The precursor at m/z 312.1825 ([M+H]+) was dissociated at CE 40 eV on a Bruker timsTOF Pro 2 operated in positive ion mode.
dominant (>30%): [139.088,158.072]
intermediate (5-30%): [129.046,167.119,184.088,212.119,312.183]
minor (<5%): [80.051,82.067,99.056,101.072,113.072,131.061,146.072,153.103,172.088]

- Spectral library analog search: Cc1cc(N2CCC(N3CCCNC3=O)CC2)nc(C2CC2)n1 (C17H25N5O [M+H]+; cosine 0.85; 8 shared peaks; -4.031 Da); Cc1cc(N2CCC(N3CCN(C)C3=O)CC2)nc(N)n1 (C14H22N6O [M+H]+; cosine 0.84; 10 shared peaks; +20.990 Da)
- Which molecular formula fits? C17H21N5O
- State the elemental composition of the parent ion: C17H22N5O+
- Detected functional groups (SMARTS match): urea; benzene ring; piperidine; pyrimidine
- Which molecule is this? 1-methyl-3-[1-(quinazolin-4-yl)piperidin-4-yl]imidazolidin-2-one
- In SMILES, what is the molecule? O=C1N(C)CCN1C1CCN(c2ncnc3ccccc23)CC1
